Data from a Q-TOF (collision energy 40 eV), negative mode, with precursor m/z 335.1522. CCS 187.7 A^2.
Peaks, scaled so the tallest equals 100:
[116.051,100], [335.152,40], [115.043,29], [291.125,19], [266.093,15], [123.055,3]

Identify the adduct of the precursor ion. [M-H]-
Give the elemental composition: C19H20N4O2
Translate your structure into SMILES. O=C(NCc1cccc(N2CCOCC2)n1)c1ccc2cc[nH]c2c1
